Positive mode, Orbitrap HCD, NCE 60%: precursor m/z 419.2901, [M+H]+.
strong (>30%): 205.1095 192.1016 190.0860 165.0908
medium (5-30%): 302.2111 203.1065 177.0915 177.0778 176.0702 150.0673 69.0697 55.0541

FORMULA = C24H38N2O4
CLASS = Organic acids and derivatives > Carboxylic acids and derivatives
SMILES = COc1cc2c(cc1OC)C1CC(OC(=O)C(N)C(C)C)C(CC(C)C)CN1CC2
NAME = Valbenazine
